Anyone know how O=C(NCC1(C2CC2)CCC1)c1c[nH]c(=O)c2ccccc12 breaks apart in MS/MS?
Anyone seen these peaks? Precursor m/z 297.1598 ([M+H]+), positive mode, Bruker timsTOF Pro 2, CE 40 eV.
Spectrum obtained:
89.039 7
109.102 5
117.035 2
128.050 5
144.045 19
146.060 3
172.040 100
189.067 6
269.129 6
Ion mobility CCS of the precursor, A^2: 172.8
